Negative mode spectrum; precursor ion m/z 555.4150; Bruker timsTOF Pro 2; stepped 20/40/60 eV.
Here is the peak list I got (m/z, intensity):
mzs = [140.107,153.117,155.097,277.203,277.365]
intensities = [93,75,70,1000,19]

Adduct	[2M-H]-
Formula	C15H26N4O
Smiles	CC(C)(C)c1nc(CNC(=O)CC(C)(C)C2CC2)n[nH]1
